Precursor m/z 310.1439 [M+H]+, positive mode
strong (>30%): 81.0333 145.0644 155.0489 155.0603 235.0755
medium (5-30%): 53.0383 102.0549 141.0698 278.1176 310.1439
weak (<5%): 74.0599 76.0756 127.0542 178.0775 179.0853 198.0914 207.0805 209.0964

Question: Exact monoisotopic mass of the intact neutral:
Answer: 309.1365
Question: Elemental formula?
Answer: C19H19NO3
Question: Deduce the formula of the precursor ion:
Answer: C19H20NO3+
Question: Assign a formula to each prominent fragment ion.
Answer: 278.1176 C18H16NO2+; 235.0755 C16H11O2+; 155.0489 C11H7O+; 102.0549 C4H8NO2+; 81.0333 C5H5O+
Question: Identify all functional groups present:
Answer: amide, methoxy, benzene ring, furan
Question: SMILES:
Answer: O=C(c1cccc2ccccc12)N(CCOC)Cc1ccoc1
Question: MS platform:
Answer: Orbitrap ID-X
Question: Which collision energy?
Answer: stepped or merged NCE 15/20/60
